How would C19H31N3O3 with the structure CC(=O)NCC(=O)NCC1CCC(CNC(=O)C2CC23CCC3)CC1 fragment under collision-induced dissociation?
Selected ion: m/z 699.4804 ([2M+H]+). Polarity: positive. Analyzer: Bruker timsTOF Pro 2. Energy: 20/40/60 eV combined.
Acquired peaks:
# ABUNDANT
350.244; 251.212
# LESS ABUNDANT
242.186; 109.064; 308.233; 143.155
# LOW ABUNDANCE
81.070; 126.128; 234.185; 200.177
CCS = 264.3
